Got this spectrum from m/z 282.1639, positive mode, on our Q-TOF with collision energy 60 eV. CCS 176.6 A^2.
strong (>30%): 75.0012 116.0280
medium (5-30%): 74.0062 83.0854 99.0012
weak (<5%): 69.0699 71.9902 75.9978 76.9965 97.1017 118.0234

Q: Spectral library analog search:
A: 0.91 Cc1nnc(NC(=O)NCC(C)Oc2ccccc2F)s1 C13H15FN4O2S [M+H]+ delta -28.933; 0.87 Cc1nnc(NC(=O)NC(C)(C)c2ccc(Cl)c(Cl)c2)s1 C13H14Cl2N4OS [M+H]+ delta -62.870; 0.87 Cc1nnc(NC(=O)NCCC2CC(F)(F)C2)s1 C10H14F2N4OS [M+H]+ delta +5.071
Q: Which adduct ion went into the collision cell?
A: [M+H]+
Q: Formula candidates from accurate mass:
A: C14H23N3OS (+1.6 ppm), C9H18F3N7 (-3.4 ppm), C12H28NO2PS (-4.3 ppm), C11H21F2N3O3 (+5.4 ppm); 15 CHNOPSFCl formulas within 10 ppm
Q: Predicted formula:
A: C14H23N3OS
Q: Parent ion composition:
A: C14H24N3OS+
Q: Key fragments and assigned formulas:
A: 116.0280 C3H6N3S+; 99.0012 C3H3N2S+; 83.0854 C6H11+; 69.0699 C5H9+
Q: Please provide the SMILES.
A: CCCCC1CCC(C(=O)Nc2nnc(C)s2)CC1
